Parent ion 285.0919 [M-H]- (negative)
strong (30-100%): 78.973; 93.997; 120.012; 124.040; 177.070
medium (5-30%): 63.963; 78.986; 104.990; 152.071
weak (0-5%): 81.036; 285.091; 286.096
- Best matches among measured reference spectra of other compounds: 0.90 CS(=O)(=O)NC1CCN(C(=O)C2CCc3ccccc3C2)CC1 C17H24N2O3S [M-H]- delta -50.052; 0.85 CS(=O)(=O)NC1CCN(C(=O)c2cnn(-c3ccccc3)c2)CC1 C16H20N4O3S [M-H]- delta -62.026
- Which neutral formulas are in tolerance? C12H18N2O4S (+1.6 ppm), C11H21F2O2PS (+8.3 ppm), C12H15FN2O5 (+9.4 ppm); 42 CHNOPSFCl formulas within 10 ppm
- Formula: C12H18N2O4S
- What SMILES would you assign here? Cc1occc1C(=O)N1CCC(NS(C)(=O)=O)CC1
- Instrument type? Bruker timsTOF Pro 2
- Which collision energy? 40 eV
- CCS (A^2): 169.8
